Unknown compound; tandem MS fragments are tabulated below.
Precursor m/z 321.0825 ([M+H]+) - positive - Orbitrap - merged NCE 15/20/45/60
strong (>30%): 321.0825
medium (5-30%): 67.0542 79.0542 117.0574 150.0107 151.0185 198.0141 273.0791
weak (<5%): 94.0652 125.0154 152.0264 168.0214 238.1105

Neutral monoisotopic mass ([M+H]+): 321.0825 - 1.0073 = 320.0752 Da
Note: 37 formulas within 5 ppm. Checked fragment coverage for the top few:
C16H17ClN2OS +0.7 ppm, 100%
C15H17N2O2PS +1.2 ppm, 100%
C12H18FN2O3PS -2.4 ppm, 88%
C13H18ClFN2O2S -2.9 ppm, 88%
Explained-intensity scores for C16H17ClN2OS and C15H17N2O2PS are indistinguishable; the molecular formula is C16H17ClN2OS (+0.7 ppm, RDBE 9).
Diagnostic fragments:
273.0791 C15H14ClN2O+, loss of methanethiol (CH4S)
125.0154 C7H6Cl+, loss of C9H12N2OS; chlorobenzyl
Everything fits 3-(3-chloro-2-methylphenyl)-2-(methylsulfanyl)-3,4,5,6,7,8-hexahydroquinazolin-4-one, C16H17ClN2OS, SMILES c1(SC)nc2c(c(=O)n1-c1cccc(Cl)c1C)CCCC2.
